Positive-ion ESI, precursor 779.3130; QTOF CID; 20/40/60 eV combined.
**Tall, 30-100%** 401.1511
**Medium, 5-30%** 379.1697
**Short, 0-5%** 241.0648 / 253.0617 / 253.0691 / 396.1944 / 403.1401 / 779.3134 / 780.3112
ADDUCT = [2M+Na]+
NEUTRAL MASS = 378.1613
FORMULA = C19H26N2O4S
GROUPS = amide, sulfonamide, benzene ring, pyrrolidine
SMILES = c12cc(S(=O)(=O)N3CCC4(CCOCC4)C3C)ccc1CCN2C(C)=O
